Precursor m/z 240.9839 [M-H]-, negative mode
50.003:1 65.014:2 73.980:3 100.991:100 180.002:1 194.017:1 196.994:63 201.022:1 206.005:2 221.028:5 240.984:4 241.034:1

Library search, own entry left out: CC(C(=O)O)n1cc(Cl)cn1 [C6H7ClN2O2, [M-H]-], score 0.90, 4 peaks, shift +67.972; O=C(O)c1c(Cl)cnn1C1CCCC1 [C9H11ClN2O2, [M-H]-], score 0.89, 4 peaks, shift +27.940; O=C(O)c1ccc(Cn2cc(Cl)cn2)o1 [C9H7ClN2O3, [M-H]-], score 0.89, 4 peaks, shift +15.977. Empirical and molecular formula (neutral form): C9H7ClN2O2S. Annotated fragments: 196.994 C8H6ClN2S-, 100.991 C3H2ClN2-. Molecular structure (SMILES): O=C(O)c1ccc(Cn2cc(Cl)cn2)s1. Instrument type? Orbitrap ID-X. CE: NCE 15/20/60 merged.
